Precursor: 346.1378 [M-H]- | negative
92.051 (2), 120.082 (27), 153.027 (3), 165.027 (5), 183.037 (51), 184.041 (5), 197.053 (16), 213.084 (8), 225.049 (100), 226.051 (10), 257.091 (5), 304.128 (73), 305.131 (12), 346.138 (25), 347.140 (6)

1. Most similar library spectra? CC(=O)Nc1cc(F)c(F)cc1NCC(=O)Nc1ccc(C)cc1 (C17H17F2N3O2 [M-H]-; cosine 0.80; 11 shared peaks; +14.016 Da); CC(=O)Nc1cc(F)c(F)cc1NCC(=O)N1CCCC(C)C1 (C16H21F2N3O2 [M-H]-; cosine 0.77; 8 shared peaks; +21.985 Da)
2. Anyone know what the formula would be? C18H19F2N3O2
3. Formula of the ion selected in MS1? C18H18F2N3O2-
4. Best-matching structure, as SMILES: CCN(C(=O)CNc1cc(F)c(F)cc1NC(C)=O)c1ccccc1
5. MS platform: Bruker timsTOF Pro 2
6. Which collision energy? 20 eV
7. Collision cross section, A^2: 173.7
